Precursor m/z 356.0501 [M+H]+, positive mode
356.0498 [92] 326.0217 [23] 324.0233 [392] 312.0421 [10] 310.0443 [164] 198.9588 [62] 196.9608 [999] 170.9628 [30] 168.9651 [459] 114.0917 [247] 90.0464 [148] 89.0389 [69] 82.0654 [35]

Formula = C15H18BrNO4
Neutral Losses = CH4O (methanol) to 324.0233
Groups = carboxylic acid; amide; methoxy; benzene ring; pyrrolidine; aryl bromide
Smiles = COCC1(C(=O)O)CCCN1C(=O)c1ccc(C)c(Br)c1
Name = 1-(3-bromo-4-methylbenzoyl)-2-(methoxymethyl)pyrrolidine-2-carboxylic acid
Instrument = Bruker timsTOF Pro 2
Collision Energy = stepped 20/40/60 eV
Ccs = 243.2
